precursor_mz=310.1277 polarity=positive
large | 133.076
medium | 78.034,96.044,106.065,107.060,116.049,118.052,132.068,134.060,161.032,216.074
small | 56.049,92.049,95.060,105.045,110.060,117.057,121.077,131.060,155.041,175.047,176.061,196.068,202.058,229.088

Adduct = [M+H]+
Neutral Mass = 309.1201
Formula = C14H14F3N5
Smiles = Cc1nc(NC2CN(c3ccccn3)C2)cc(C(F)(F)F)n1
Instrument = Orbitrap ID-X
Collision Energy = NCE 60
